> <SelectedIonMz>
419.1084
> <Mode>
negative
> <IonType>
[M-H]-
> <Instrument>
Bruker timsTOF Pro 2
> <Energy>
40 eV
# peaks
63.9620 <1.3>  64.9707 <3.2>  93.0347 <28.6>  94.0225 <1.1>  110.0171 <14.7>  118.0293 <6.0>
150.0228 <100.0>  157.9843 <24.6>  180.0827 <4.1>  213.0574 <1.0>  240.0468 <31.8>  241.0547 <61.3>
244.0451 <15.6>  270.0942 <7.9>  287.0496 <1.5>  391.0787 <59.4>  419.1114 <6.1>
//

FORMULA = C20H21FN2O5S
SMILES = O=C(NC1CCOc2ccccc21)c1ccc(F)c(S(=O)(=O)N2CCOCC2)c1
